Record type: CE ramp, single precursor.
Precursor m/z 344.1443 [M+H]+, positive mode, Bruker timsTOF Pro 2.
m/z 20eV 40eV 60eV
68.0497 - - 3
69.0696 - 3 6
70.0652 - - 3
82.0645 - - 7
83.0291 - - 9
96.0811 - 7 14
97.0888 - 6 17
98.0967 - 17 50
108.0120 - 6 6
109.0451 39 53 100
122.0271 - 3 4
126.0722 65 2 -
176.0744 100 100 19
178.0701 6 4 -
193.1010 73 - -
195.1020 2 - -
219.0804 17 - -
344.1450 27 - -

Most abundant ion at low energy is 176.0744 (C7H14NO2S+); at high energy it is 109.0451 (C7H6F+).
Give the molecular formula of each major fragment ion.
219.0804 C8H15N2O3S+; 176.0744 C7H14NO2S+; 126.0722 C7H9FN+; 109.0451 C7H6F+; 98.0967 C6H12N+; 97.0888 C6H11N+; 96.0811 C6H10N+
Molecular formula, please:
C15H22FN3O3S
Structural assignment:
CS(=O)(=O)N1CCC(CNC(=O)NCc2ccccc2F)CC1
